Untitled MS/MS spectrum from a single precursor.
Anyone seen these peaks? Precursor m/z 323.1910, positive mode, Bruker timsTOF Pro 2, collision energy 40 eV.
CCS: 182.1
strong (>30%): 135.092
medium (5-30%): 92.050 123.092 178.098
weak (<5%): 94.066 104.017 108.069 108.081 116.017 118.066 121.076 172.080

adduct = [M+H]+
formula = C16H26N4OS
smiles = CN(C)c1ncccc1CNC(=O)N1CCSC(C(C)C)C1
name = N-{[2-(dimethylamino)pyridin-3-yl]methyl}-2-(propan-2-yl)thiomorpholine-4-carboxamide
